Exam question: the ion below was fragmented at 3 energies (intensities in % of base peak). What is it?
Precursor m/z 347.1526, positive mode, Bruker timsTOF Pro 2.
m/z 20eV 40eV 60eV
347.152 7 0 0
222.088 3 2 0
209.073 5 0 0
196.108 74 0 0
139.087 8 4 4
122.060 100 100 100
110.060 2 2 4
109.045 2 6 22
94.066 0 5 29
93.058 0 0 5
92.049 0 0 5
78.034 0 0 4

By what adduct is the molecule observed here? [M+H]+
Formula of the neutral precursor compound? C17H19FN4O3
What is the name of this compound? 2-({[(4-fluorophenyl)methyl]carbamoyl}amino)-N-[(6-methoxypyridin-3-yl)methyl]acetamide
Give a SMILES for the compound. c1cc(CNC(=O)NCC(=O)NCc2ccc(OC)nc2)ccc1F
